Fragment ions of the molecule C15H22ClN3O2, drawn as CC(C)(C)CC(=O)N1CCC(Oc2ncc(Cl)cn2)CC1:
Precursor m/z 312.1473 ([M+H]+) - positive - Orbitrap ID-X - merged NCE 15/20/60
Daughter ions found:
30-100%: 84.081 182.154
5-30%: 55.054 56.049 57.070 131.001 312.147
0-5%: 42.034 67.054 71.085 72.044
